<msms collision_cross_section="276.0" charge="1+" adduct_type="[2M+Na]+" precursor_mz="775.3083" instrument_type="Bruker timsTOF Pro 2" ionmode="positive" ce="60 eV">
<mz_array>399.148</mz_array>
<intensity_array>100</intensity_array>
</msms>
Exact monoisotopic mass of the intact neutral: 376.1587
Molecular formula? C23H21FN2O2
Which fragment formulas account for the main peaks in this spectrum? 399.148 C23H21FN2NaO2+
